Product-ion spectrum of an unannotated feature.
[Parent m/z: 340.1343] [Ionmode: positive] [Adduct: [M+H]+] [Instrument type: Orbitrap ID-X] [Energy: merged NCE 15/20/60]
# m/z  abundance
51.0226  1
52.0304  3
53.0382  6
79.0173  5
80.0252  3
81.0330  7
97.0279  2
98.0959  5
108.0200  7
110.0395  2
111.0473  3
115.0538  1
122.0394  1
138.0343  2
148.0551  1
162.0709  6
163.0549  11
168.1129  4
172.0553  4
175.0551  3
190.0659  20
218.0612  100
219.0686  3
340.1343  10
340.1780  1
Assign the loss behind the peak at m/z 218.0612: C8H10O. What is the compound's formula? C20H18FNO3. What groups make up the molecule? amide, benzene ring, furan, aryl fluoride. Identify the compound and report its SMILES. Cc1ccc(OCc2ccc(C(=O)Nc3ccc(F)cc3)o2)cc1C.
